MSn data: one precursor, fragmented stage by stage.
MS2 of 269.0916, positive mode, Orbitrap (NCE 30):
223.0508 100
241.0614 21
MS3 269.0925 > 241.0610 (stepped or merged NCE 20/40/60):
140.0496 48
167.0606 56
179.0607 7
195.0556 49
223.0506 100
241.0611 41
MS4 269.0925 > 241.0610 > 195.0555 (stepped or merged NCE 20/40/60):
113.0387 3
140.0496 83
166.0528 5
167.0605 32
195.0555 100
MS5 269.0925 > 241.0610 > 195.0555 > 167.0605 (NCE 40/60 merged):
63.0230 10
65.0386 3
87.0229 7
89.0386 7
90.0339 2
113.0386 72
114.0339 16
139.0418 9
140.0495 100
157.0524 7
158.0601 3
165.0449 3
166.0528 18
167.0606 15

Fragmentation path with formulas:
C15H13N2O3+ -(C2H4)-> C13H9N2O3+ -(CH2O2)-> C12H7N2O+ -(CO)-> C11H7N2+
Q: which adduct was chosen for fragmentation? [M+H]+. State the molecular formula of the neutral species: C15H12N2O3. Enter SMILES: c1ccc2ccc3c(=O)c(C(=O)OCC)c[nH]c3c2n1.
